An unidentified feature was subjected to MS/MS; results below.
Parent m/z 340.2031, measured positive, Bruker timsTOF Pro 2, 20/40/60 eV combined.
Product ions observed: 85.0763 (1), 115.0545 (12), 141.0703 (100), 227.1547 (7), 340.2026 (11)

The [M+H]+ assignment implies a neutral mass of 340.2031 - 1.0073 = 339.1958 Da.
Within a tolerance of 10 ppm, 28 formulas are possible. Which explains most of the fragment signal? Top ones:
C13H25N9S +1.4 ppm, 94%
C20H25N3O2 +3.4 ppm, 100%
C15H23F2N7 -7.3 ppm, 100%
C13H22FN9O +7.9 ppm, 100%
No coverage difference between C20H25N3O2 and C15H23F2N7 was observed; formula = C20H25N3O2 (+3.4 ppm, RDBE 10).
Fragment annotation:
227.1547 C15H19N2+, loss of C5H7NO2
141.0703 C11H9+, loss of C9H17N3O2
Cleavage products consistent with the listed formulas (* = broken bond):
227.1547 *N1CCN(Cc2cccc3ccccc23)CC1
141.0703 *Cc1cccc2ccccc12
Result: N-(1-{4-[(naphthalen-1-yl)methyl]piperazin-1-yl}-1-oxopropan-2-yl)acetamide | C20H25N3O2 | N1(C(=O)C(C)NC(C)=O)CCN(Cc2cccc3ccccc23)CC1
